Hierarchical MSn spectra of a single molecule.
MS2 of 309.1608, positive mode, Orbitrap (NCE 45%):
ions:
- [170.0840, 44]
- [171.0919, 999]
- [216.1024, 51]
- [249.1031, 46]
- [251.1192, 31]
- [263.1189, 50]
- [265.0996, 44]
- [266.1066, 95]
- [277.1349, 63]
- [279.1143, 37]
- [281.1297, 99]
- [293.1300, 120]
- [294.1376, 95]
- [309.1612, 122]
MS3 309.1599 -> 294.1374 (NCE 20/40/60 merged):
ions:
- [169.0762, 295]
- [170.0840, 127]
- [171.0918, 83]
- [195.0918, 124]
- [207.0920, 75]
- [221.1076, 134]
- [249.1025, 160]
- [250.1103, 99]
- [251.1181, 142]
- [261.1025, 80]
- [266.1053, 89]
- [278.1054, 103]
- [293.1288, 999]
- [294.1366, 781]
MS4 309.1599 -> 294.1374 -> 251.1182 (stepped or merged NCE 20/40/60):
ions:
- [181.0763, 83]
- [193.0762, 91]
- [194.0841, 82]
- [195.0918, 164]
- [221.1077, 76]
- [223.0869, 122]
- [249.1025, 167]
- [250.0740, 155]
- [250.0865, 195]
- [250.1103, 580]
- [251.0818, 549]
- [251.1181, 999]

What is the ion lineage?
C19H21N2O2+ -(CH3)-> C18H18N2O2+ -(C2H3O)-> C16H15N2O+
Ionization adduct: [M+H]+
Deduce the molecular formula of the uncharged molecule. C19H20N2O2
Top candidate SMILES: c1cc(C=C2CCCN=C2c2cccnc2)c(OC)cc1OC
Title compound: Gts-21
